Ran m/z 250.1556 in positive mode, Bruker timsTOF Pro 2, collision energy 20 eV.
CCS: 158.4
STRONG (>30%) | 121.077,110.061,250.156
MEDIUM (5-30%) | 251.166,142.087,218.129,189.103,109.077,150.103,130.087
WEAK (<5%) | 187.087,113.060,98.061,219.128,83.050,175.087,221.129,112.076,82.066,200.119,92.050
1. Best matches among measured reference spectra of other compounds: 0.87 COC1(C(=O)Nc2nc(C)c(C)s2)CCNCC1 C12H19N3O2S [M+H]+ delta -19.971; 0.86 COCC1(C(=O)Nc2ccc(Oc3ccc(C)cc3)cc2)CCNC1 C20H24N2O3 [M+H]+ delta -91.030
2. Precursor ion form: [M+H]+
3. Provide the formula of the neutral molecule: C13H19N3O2
4. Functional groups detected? amide; methoxy; secondary amine; pyridine; pyrrolidine
5. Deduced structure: n1c(C)cccc1NC(=O)C1(COC)CCNC1
